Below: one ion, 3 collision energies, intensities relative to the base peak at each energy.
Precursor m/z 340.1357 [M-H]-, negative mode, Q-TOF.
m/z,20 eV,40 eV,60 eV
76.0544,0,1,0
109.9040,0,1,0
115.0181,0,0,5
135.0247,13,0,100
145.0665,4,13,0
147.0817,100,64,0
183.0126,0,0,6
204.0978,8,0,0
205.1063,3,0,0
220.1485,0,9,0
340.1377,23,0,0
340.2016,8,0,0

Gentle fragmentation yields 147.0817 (C10H11O-) as the main ion, while stronger fragmentation makes 135.0247 (C8H4FO-) the main ion.
Q: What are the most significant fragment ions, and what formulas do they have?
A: 147.0817 C10H11O-; 135.0247 C8H4FO-
Q: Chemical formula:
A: C20H20FNO3
Q: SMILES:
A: c1ccc(F)c2oc(C(=O)NCC(CO)Cc3ccc(C)cc3)cc12
